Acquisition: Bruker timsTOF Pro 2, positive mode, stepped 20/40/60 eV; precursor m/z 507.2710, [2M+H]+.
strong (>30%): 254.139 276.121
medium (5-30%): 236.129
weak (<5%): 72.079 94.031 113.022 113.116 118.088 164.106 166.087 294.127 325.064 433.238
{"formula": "C13H19NO4", "fragments": "254.139 C13H20NO4+; 236.129 C13H18NO3+; 166.087 C9H12NO2+; 164.106 C10H14NO+; 113.022 C5H5O3+; 72.079 C4H10N+", "rdbe": "5", "groups": "carboxylic acid, amide", "smiles": "O=C(O)C1CC1C(=O)N(CC1CCOC1)C1CC1"}
